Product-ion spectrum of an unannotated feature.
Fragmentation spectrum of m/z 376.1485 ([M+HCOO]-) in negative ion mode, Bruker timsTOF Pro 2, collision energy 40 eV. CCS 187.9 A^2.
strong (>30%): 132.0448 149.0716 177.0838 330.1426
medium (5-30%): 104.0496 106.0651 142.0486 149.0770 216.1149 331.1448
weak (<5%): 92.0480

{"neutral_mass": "331.1496", "formula": "C18H19F2N3O", "rdbe": "10", "smiles": "O=C(CCc1cccnc1)NC1CCN(c2ccc(F)cc2F)C1"}
